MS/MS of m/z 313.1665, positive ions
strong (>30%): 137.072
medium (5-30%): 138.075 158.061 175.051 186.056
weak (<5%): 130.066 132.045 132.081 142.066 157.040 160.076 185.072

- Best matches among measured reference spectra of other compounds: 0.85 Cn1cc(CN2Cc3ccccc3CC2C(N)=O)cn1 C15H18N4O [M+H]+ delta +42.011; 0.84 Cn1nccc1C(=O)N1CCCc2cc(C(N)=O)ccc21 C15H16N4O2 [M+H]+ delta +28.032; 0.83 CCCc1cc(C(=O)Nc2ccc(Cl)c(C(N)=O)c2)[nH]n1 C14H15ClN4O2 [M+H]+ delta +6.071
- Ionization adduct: [M+H]+
- what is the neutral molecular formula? C17H20N4O2
- Write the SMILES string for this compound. Cc1nn(C)c(C)c1C(=O)N1CCCc2c(C(N)=O)cccc21
- MS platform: Bruker timsTOF Pro 2
- CE: 40 eV
- Collision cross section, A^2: 175.1
